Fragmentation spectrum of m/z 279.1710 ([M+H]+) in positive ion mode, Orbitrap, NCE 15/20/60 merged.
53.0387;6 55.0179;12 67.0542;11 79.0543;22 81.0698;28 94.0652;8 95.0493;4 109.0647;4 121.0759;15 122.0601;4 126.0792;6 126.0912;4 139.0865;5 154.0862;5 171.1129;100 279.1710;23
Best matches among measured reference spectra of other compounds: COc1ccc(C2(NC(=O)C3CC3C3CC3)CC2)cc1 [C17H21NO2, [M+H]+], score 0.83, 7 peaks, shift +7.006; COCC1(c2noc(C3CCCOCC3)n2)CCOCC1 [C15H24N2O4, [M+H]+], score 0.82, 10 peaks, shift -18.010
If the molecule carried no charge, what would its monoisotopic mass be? 278.1630
Proposed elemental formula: C15H22N2O3
For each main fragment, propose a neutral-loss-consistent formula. 171.1129 C8H15N2O2+, 81.0698 C6H9+, 79.0543 C6H7+
Which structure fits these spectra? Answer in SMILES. COCC1(c2noc(C3CC3C3CC3)n2)CCOCC1
Compound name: 5-[(1R,2S)-[1,1'-bi(cyclopropane)]-2-yl]-3-[4-(methoxymethyl)oxan-4-yl]-1,2,4-oxadiazole
